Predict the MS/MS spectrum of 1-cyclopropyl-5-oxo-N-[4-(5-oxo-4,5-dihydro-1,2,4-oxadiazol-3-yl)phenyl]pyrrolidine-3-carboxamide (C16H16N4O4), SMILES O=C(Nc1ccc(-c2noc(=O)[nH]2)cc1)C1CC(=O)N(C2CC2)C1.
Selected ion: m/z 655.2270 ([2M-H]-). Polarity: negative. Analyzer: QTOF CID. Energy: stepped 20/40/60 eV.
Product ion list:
peaks = [(283.1200,6,"C15H15N4O2-"),(284.1042,14,"C15H14N3O3-"),(327.1094,100,"C16H15N4O4-")]
